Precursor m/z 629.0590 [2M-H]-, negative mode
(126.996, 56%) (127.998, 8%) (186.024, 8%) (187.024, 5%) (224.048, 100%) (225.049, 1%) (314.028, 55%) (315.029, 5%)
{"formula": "C13H14ClNO4S", "smiles": "O=C(COc1ccccc1Cl)NC1(C(=O)O)CCSC1", "instrument": "Bruker timsTOF Pro 2", "collision_energy": "40 eV", "ccs": "235.5"}
